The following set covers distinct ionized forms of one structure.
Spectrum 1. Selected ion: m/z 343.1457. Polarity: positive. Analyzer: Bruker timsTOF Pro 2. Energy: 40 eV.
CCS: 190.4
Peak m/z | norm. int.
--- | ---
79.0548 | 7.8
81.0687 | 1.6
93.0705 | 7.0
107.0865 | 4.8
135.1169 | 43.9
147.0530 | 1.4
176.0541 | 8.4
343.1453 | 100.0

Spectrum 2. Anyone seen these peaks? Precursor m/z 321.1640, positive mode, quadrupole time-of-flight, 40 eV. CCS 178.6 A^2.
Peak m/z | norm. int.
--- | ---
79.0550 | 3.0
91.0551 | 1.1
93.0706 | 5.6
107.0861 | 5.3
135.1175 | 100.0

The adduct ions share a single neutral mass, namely 320.1565 from 343.1457 as [M+Na]+, 320.1567 from 321.1640 as [M+H]+.
- Molecular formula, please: C17H24N2O2S
- Key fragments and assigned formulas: from the [M+H]+ precursor, 135.1175 C10H15+, 107.0861 C8H11+, 93.0706 C7H9+
- Candidate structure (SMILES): Cc1cc(NC(=O)C(C)SC23CC4CC(CC(C4)C2)C3)no1
